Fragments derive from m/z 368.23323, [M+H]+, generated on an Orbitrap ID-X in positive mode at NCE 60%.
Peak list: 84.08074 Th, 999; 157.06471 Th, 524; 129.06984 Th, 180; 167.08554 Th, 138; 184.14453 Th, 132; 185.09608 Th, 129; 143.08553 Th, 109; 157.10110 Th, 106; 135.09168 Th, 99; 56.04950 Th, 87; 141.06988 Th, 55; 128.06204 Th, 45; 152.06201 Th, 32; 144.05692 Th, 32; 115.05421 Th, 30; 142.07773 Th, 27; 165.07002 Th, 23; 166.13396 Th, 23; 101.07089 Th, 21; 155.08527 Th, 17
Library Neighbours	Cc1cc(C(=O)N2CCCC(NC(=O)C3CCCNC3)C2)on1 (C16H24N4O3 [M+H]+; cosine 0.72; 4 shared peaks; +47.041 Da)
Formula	C22H29N3O2
Diagnostic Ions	84.08074 = tetrahydropyridinium (piperidine type)
Smiles	O=C(C1CC12CCCc1ccccc12)N1CCCC(N2CCNCC2=O)C1
